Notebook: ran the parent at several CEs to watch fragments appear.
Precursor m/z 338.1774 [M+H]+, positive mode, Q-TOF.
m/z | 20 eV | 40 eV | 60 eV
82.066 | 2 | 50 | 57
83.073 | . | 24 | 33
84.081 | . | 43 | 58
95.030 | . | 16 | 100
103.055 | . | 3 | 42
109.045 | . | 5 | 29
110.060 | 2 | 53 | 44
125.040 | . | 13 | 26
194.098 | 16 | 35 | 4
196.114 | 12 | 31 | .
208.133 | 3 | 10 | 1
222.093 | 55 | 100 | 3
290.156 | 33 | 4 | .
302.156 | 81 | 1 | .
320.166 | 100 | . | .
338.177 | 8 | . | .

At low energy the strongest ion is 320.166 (C18H23FNO3+), but at high energy 95.030 (C6H4F+) outgrows it.
FRAGMENTS: 320.166 C18H23FNO3+, 302.156 C18H21FNO2+, 290.156 C17H21FNO2+, 222.093 C12H13FNO2+, 208.133 C12H18NO2+, 196.114 C11H15FNO+, 194.098 C11H13FNO+, 125.040 C7H6FO+
FORMULA: C18H24FNO4
SMILES: O=C(CC1(O)CCOCC1)N1CCCC1COc1ccc(F)cc1
